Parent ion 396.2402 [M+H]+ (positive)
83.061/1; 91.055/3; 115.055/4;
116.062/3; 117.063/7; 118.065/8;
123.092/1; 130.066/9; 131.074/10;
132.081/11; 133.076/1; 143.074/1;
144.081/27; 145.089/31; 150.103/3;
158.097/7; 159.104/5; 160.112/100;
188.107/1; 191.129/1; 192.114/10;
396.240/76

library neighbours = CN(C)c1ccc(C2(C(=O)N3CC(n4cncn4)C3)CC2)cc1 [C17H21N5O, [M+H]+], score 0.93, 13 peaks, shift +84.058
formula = C22H29N5O2
groups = amide; aniline nitrogen; benzene ring; pyrrolidine; imidazole
smiles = CC(=O)NC1CN(C(=O)C2(c3ccc(N(C)C)cc3)CC2)CC1c1nccn1C
instrument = Bruker timsTOF Pro 2
collision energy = 20/40/60 eV combined
ccs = 197.2
